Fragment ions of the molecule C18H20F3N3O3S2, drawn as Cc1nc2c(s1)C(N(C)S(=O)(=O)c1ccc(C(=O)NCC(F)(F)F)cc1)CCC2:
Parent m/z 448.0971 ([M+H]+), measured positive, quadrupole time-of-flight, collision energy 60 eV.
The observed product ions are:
(153.052, 100)
(167.064, 96) "C8H11N2S+"
(152.054, 57)
(139.033, 35)
(126.038, 14) "C6H8NS+"
(112.022, 10) "C5H6NS+"
(181.080, 10) "C9H13N2S+"
(113.030, 7)
